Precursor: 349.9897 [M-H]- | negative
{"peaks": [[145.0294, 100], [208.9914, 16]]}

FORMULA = C15H10ClNO5S
FRAGMENTS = 208.9914 C9H5O4S-, 145.0294 C9H5O2-
NAME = N-(5-chloro-2-hydroxyphenyl)-2-oxo-2H-chromene-6-sulfonamide
SMILES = O=c1ccc2cc(S(=O)(=O)Nc3cc(Cl)ccc3O)ccc2o1
INSTRUMENT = Bruker timsTOF Pro 2
COLLISION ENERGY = 40 eV
CCS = 183.1
